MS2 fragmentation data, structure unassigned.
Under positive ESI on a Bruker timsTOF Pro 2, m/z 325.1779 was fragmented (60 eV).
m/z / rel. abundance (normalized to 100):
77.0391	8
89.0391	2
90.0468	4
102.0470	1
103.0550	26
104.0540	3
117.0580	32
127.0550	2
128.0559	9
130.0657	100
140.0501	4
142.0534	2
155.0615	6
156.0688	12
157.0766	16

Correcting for [M+H]+, the parent compound comes out at 325.1779 - 1.0073 = 324.1706 Da.
How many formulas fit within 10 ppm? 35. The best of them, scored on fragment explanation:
C14H21FN6O2 -1.2 ppm, 90%
C17H20N6O +2.4 ppm, 94%
C14H24N6OS -8.0 ppm, 92%
Best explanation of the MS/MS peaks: C17H20N6O (+2.4 ppm, RDBE 11).
Fragment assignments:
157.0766 C10H9N2+, loss of C7H12N4O
156.0688 C10H8N2+, loss of C7H13N4O
155.0615 C10H7N2+, loss of C7H14N4O
140.0501 C10H6N+, loss of C7H15N5O
77.0391 C6H5+, loss of C11H16N6O; phenyl
These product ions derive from N1(Cc2ccnn2-c2ccccc2)CC(OC)C(c2c[nH]nn2)C1, molecular formula C17H20N6O.
FYI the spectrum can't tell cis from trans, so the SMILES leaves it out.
